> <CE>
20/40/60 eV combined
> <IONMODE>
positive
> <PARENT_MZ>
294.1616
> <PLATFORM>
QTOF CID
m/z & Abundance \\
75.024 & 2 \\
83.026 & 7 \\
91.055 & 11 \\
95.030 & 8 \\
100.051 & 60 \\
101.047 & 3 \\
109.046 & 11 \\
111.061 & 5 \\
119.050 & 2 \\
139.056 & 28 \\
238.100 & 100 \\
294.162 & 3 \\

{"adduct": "[M+H]+", "fragments": "238.100 C11H13FN3O2+, 139.056 C8H8FO+, 109.046 C7H6F+, 100.051 C3H6N3O+, 95.030 C6H4F+", "formula": "C15H20FN3O2", "rdbe": "7", "groups": "benzene ring, aryl fluoride", "smiles": "Cc1nn(C(C)(C)C)c(=O)n1CCOc1ccccc1F"}
